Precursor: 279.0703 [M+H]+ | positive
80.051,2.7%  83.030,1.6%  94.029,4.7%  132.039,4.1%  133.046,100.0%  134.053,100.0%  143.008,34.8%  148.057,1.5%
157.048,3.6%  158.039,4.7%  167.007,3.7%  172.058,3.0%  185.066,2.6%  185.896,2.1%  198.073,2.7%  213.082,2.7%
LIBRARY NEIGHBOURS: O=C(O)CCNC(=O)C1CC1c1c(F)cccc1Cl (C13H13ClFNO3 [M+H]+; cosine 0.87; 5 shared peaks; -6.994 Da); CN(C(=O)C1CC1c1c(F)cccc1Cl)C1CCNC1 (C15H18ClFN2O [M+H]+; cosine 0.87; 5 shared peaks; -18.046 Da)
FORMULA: C14H12ClFN2O
GROUPS: amide; nitrile; benzene ring; aryl fluoride; aryl chloride
NAME: N-[(1R,2S)-2-(4-chloro-3-fluorophenyl)cyclopropyl]-1-cyanocyclopropane-1-carboxamide
SMILES: N#CC1(C(=O)NC2CC2c2ccc(Cl)c(F)c2)CC1
INSTRUMENT: Bruker timsTOF Pro 2
COLLISION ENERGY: 60 eV
CCS: 165.0
